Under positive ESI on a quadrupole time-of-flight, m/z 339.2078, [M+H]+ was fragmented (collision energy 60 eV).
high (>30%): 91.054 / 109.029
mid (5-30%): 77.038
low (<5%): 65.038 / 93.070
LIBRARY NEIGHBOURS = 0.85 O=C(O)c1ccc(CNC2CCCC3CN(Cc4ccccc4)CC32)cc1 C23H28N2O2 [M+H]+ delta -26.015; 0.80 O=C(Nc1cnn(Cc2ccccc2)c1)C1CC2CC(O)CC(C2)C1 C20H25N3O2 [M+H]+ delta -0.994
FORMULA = C21H26N2O2
FRAGMENTS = 109.029 C6H5O2+; 91.054 C7H7+; 77.038 C6H5+; 65.038 C5H5+
NAME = N-{8-benzyl-8-azabicyclo[3.2.1]octan-3-yl}-N,2-dimethylfuran-3-carboxamide
SMILES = C1C(N(C)C(=O)c2ccoc2C)CC2CCC1N2Cc1ccccc1
